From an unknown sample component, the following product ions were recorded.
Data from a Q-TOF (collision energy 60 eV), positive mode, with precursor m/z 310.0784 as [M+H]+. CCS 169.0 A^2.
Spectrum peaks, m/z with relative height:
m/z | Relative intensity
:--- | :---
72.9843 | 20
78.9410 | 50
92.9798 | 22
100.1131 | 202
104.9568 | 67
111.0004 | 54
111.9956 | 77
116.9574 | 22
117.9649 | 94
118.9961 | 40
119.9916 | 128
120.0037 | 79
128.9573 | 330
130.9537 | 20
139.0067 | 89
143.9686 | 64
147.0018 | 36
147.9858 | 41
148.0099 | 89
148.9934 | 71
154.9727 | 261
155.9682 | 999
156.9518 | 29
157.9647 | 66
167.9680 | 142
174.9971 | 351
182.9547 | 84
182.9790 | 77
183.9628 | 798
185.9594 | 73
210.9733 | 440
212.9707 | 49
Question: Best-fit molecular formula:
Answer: C14H16ClN3OS
Question: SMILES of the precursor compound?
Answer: c1cc(-c2n[nH]cc2C(=O)N2CCC(C)CC2)sc1Cl
